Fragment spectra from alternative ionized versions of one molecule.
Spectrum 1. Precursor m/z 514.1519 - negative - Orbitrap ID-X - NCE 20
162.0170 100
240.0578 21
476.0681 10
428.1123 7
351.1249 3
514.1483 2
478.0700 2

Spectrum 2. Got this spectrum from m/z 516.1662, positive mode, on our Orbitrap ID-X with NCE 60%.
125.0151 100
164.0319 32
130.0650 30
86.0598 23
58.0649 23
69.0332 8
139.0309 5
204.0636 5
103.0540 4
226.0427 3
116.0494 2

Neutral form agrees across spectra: 515.1592 from 514.1519 as [M-H]-, 515.1589 from 516.1662 as [M+H]+.
Which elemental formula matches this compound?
C27H25ClF3N3O2
Determine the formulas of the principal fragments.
from the [M-H]- precursor, 162.0170 C6H3F3NO-
Identify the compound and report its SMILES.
CC(NC(=O)C(C)(C)Oc1ccc(C(F)(F)F)cn1)C(Cc1ccc(Cl)cc1)c1cccc(C#N)c1
